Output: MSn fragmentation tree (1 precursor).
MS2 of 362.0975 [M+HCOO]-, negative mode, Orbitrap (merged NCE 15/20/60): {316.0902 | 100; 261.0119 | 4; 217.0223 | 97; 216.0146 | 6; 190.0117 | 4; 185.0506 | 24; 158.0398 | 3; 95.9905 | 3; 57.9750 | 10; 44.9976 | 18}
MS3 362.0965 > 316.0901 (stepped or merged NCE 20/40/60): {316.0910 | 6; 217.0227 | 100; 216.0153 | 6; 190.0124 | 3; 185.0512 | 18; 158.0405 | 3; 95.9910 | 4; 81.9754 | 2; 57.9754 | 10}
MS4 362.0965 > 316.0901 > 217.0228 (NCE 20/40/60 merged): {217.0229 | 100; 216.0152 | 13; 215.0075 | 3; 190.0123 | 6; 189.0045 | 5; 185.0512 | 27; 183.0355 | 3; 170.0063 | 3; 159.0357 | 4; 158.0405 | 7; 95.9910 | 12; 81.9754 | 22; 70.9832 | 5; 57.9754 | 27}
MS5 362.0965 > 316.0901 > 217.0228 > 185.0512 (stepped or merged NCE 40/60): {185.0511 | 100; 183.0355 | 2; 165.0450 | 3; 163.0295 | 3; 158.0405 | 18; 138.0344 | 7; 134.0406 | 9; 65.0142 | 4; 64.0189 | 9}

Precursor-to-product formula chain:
C17H17FN3O3S- -(CH2O2)-> C16H15FN3OS- -(C5H9NO)-> C11H6FN2S- -(S)-> C11H6FN2-
- Best-fit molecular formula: C16H16FN3OS
- Suggested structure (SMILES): CC(C)(C)NC(=O)c1csc2nc(-c3ccc(F)cc3)cn12
